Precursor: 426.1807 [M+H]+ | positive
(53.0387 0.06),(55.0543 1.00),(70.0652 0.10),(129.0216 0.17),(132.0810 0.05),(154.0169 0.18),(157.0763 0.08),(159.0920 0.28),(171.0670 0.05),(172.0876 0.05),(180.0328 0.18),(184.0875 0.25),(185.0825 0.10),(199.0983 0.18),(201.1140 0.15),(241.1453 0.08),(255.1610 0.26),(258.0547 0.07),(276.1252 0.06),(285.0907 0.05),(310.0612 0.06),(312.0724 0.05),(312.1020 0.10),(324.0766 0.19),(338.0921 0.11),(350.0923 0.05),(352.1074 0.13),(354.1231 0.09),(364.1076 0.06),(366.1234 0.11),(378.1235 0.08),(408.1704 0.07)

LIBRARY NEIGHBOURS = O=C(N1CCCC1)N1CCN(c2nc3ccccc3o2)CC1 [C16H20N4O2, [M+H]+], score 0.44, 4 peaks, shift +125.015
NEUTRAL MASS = 425.1731
CANDIDATE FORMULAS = C18H33ClFN3OS2 (-0.8 ppm), C21H24ClN7O (+0.8 ppm), C14H26F2N7O4P (-4.2 ppm); 70 CHNOPSFCl formulas within 5 ppm
FORMULA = C21H24ClN7O
FRAGMENTS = 352.1074 C17H15ClN7+, 324.0766 C15H11ClN7+, 184.0875 C11H10N3+, 129.0216 C5H6ClN2+, 55.0543 C4H7+
GROUPS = alcohol; pyridine; pyrimidine; aryl chloride
SMILES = CC(C)(O)CNc1ncc(-c2ccnc(Nc3ccnc(Cl)c3)n2)c(CC2CC2)n1
NAME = Vps34-IN-1
INSTRUMENT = Orbitrap ID-X
COLLISION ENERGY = NCE 60%
